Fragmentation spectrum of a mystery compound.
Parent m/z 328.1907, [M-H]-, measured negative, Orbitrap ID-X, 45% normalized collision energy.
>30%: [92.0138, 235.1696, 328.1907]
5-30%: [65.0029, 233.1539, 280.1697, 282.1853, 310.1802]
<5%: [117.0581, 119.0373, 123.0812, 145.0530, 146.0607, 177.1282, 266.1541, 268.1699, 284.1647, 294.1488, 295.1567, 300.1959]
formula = C20H27NO3
smiles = C1(O)=C(C#N)CC2(C)C3CCC4(C)C(O)CCC4C3CCC23OC13
name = Trilostane
